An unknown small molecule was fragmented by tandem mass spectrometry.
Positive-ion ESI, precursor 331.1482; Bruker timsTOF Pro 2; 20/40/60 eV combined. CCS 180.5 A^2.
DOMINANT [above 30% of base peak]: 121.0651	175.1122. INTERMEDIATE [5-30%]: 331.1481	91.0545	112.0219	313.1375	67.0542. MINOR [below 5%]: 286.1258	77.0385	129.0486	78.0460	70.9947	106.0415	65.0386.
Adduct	[M+H]+
Formula	C18H22N2O2S
Smiles	COc1cccc(C2(C(=O)NCc3csc(C)n3)CCCC2)c1
Name	1-(3-methoxyphenyl)-N-[(2-methyl-1,3-thiazol-4-yl)methyl]cyclopentane-1-carboxamide
